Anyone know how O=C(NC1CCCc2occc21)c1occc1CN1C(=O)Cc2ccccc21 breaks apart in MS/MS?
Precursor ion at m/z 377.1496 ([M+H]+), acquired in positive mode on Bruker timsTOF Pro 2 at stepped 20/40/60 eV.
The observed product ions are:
121.0650	100	C8H9O+
257.0926	38	C14H13N2O3+
240.0664	19	C14H10NO3+
212.0713	17	C13H10NO2+
103.0548	8	C8H7+
124.0397	7	C6H6NO2+
91.0546	7	C7H7+
93.0703	6	C7H9+
CCS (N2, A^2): 190.8
